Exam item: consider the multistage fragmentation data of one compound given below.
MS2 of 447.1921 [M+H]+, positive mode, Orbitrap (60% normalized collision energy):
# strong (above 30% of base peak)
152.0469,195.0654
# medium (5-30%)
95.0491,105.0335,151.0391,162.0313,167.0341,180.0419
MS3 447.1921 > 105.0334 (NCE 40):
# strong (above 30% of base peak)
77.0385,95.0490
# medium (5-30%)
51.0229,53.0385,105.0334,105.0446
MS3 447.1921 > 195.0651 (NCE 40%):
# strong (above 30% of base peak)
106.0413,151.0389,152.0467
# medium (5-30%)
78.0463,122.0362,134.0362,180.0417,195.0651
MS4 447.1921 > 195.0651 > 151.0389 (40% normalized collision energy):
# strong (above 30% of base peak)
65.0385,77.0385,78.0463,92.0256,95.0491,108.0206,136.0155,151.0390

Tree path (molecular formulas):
C26H27N2O5+ -(C19H22N2O4)-> C7H5O+
C26H27N2O5+ -(C16H16N2O)-> C10H11O4+ -(C2H4O)-> C8H7O3+
Q: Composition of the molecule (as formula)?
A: C26H26N2O5
Q: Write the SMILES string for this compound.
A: COc1ccc(C(=O)Nc2ccc3c(c2)CN(C(=O)c2ccccc2)CC3)c(OC)c1OC
